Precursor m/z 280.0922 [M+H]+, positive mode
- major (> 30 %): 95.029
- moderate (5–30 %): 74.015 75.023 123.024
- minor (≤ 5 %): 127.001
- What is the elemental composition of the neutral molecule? C13H14FN3OS
- Major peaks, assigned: 123.024 C7H4FO+; 95.029 C6H4F+; 75.023 C6H3+
- Sum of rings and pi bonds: 8
- Which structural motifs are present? amide; benzene ring; aryl fluoride
- Proposed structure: Fc1cccc(C(=O)Nc2nc(C(C)(C)C)ns2)c1
- Instrument: Bruker timsTOF Pro 2
- Which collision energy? 60 eV
- CCS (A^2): 165.1
